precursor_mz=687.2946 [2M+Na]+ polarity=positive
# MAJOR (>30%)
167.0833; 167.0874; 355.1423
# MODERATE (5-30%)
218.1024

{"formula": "C21H20N2O2", "precursor_ion": "C42H40N4NaO4+", "smiles": "Cc1ccc(NC(=O)COC(c2ccccc2)c2ccccc2)nc1", "instrument": "Bruker timsTOF Pro 2", "collision_energy": "60 eV", "ccs": "274.9"}
